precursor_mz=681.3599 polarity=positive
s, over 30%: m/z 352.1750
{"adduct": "[2M+Na]+", "formula": "C17H23N5O2", "fragments": "352.1750 C17H23N5NaO2+", "instrument": "Bruker timsTOF Pro 2", "collision_energy": "20 eV", "ccs": "264.6"}
